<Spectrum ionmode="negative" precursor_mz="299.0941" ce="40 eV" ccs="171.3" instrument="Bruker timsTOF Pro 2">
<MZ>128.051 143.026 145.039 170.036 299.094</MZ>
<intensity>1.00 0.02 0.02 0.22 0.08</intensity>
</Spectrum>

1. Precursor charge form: [M-H]-
2. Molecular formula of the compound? C18H12N4O
3. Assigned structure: O=C(Nc1ccc2nccnc2c1)c1cccc2ncccc12
